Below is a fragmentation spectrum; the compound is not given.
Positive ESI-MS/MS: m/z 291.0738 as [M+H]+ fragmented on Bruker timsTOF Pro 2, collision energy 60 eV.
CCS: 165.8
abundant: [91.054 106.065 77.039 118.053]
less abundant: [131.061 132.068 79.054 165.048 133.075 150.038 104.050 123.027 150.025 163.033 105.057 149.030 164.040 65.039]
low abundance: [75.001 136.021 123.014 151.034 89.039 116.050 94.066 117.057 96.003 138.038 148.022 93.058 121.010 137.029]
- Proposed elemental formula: C13H14N4S2
- Tentative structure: Cc1cccc(Nc2nnc(SCCCC#N)s2)c1
